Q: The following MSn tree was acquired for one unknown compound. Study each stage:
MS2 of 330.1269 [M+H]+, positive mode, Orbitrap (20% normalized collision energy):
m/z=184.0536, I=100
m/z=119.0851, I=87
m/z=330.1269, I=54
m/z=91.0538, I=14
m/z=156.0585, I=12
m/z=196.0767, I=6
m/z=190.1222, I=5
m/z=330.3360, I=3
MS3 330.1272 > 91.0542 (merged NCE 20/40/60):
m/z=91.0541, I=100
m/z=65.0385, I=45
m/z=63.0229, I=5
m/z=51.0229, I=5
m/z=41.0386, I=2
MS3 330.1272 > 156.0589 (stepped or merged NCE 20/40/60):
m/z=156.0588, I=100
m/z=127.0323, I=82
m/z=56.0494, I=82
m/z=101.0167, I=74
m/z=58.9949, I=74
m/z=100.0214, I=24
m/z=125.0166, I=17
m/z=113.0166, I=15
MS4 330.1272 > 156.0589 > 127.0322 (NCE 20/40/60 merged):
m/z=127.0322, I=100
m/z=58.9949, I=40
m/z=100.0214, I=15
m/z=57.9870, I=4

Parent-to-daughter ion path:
C17H20N3O2S+ -(C10H13N3O2S)-> C7H7+
C17H20N3O2S+ -(C11H10O2)-> C6H10N3S+ -(CH3N)-> C5H7N2S+
Question: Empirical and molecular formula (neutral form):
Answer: C17H19N3O2S
Question: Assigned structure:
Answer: CCC(C(=O)N1CCN(c2nccs2)C(=O)C1)c1ccccc1
